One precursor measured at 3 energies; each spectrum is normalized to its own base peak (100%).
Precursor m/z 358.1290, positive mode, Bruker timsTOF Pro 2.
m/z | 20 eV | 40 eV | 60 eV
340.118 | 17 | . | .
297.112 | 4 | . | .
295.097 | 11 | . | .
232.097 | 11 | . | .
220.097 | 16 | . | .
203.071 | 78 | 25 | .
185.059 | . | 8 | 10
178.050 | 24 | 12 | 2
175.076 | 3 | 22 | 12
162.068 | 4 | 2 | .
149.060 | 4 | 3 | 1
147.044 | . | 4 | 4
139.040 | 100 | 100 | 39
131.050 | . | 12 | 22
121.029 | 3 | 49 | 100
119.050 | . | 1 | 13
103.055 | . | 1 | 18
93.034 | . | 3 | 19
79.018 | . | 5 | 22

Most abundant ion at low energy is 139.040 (C7H7O3+); at high energy it is 121.029 (C7H5O2+).
{"adduct": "[M+H]+", "formula": "C19H19NO6", "smiles": "Cc1oc(CNC(=O)C2CC2c2ccc3c(c2)OCCO3)cc1C(=O)O"}
